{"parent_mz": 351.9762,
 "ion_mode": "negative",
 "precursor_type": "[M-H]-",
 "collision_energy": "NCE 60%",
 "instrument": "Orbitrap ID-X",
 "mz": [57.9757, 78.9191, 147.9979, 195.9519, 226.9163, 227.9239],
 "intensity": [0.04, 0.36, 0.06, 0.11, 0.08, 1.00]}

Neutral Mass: 352.9834
Precursor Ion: C13H11BrN3O2S-
Fragments: 227.9239 C6H3BrN3S-, 195.9519 C6H3BrN3-, 78.9191 Br-
Diagnostic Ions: 78.9191 = bromide
Formula: C13H12BrN3O2S
Rdbe: 9
Groups: lactone; thioether; pyridine; imidazole; aryl bromide
Smiles: n1c(SCC2CC3(CC3)C(=O)O2)[nH]c2cc(Br)cnc12
